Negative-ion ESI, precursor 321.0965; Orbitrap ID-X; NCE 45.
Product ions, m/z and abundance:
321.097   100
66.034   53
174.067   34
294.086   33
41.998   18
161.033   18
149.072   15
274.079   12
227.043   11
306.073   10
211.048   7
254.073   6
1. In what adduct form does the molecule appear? [M-H]-
2. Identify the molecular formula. C15H13F3N4O
3. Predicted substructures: pyridine, pyrimidine, trifluoromethyl
4. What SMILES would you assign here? O=c1[nH]c(C2CC2)nc2c1CN(c1ccc(C(F)(F)F)cn1)C2
